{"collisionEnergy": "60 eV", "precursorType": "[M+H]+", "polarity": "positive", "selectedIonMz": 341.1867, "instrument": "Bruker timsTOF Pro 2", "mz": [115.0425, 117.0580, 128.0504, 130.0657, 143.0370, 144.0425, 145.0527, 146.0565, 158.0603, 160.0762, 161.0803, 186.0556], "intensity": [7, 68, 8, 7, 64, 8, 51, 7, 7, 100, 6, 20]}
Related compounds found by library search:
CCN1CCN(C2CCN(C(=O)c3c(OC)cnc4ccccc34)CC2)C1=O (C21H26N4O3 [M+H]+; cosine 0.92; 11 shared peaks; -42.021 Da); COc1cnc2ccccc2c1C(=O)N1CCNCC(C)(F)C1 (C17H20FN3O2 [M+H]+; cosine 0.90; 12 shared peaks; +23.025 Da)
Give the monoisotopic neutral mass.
340.1787
Formulas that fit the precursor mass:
C20H24N2O3 (+2.1 ppm), C12H28N4O5S (+4.1 ppm), C13H29FN4OS2 (+8.1 ppm); 41 CHNOPSFCl formulas within 10 ppm
Elemental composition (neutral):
C20H24N2O3
Which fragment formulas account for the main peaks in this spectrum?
186.0556 C11H8NO2+; 160.0762 C10H10NO+; 145.0527 C9H7NO+; 143.0370 C9H5NO+; 117.0580 C8H7N+
Structure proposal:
O=C(c1c(OC)cnc2ccccc12)N1CCCC2(CCCOC2)C1
